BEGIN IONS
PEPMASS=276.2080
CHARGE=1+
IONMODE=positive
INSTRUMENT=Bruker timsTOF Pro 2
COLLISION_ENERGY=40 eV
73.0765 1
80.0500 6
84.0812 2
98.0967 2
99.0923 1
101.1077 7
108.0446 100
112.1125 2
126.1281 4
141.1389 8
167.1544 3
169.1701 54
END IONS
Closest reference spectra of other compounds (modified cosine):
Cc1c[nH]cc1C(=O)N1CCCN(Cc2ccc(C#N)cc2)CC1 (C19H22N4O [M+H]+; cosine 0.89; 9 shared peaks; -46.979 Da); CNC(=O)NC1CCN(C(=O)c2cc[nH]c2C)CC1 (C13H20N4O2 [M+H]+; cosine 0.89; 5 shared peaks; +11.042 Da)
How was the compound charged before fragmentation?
[M+H]+
Based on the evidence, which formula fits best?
C16H25N3O
double_bond_equivalents:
6
Annotated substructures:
amide; tertiary amine
Propose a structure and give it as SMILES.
Cc1c[nH]cc1C(=O)N1CCCN(CC2CCC2)CC1
What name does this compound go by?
1-(cyclobutylmethyl)-4-(4-methyl-1H-pyrrole-3-carbonyl)-1,4-diazepane
